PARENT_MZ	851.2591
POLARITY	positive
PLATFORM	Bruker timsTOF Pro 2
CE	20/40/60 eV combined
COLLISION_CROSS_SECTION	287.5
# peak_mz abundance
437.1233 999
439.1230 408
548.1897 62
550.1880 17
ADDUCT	[2M+Na]+
NEUTRAL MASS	414.1346
FORMULA	C22H23ClN2O4
PRECURSOR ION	C44H46Cl2N4NaO8+
RDBE	12
